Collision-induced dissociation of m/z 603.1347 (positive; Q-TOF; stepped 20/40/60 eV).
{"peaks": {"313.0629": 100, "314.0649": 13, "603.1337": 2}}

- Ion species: [2M+Na]+
- What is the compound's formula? C14H14N2O3S
